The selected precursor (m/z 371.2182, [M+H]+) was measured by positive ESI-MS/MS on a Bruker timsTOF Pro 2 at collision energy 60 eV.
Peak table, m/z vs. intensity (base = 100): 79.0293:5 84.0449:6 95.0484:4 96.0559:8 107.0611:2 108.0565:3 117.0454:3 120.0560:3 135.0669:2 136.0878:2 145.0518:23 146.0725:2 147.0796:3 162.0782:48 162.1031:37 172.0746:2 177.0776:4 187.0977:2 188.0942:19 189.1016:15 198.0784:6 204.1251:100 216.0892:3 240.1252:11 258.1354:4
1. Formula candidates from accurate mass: C19H26N6O2 (-2.2 ppm), C17H31N4O3P (-6.6 ppm), C23H30O4 (-9.4 ppm); 51 CHNOPSFCl formulas within 10 ppm
2. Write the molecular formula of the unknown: C19H26N6O2
3. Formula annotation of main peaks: 204.1251 C10H14N5+, 162.1031 C9H12N3+, 162.0782 C7H8N5+
4. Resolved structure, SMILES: CC(C)c1cc(NC(=O)C2CC(=O)N(C(C)(C)C)C2)n(-c2ncccn2)n1
